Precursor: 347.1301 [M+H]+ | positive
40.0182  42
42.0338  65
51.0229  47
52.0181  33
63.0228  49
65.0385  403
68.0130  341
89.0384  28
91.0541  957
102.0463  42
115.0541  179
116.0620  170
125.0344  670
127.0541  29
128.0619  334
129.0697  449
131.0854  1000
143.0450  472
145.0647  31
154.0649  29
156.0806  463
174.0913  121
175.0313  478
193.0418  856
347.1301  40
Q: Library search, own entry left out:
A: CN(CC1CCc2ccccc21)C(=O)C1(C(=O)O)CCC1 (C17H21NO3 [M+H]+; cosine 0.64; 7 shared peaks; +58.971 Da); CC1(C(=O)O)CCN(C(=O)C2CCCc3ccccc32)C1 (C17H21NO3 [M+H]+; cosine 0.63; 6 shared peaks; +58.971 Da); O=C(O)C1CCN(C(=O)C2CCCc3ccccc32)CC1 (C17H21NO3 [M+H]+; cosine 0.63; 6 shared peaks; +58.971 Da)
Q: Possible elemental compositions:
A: C9H20F2N6O4S (-1.9 ppm), C13H27ClO6S (+3.3 ppm), C17H16F2N4O2 (-3.8 ppm); 42 CHNOPSFCl formulas within 5 ppm
Q: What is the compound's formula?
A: C17H16F2N4O2
Q: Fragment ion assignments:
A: 131.0854 C10H11+; 129.0697 C10H9+; 91.0541 C7H7+
Q: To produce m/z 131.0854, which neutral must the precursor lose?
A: C7H6F2N4O2
Q: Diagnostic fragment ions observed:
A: 91.0541 = benzyl/tropylium
Q: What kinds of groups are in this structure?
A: benzene ring; pyrazole
Q: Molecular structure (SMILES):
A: Cn1nc(-c2nc(C3CCCc4ccccc43)no2)cc1OC(F)F
Q: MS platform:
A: Orbitrap ID-X, MSn scans merged into one pseudo-MS2
Q: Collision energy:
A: merged NCE 20/30/40/60
